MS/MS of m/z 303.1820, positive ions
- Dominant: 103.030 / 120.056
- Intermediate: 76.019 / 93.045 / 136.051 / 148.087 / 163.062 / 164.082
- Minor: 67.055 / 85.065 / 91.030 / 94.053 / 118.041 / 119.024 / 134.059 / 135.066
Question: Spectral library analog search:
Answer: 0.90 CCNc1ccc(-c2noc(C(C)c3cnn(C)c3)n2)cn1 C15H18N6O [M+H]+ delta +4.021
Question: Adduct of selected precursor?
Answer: [M+H]+
Question: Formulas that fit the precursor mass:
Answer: C8H24ClFN8O (+0.5 ppm), C9H22N10S (-0.8 ppm), C16H22N4O2 (+1.5 ppm), C11H22F4N4O (+5.8 ppm), C13H26N4O2S (-9.7 ppm); 16 CHNOPSFCl formulas within 10 ppm
Question: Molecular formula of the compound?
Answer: C16H22N4O2
Question: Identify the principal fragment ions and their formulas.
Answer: 163.062 C7H7N4O+, 135.066 C6H7N4+, 120.056 C6H6N3+, 118.041 C6H4N3+, 103.030 C6H3N2+, 93.045 C5H5N2+, 85.065 C5H9O+, 76.019 C5H2N+
Question: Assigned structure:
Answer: CCNc1ccc(-c2noc(C3(OCC)CCCC3)n2)cn1
Question: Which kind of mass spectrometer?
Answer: Bruker timsTOF Pro 2
Question: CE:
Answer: 60 eV
Question: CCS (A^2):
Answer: 183.8
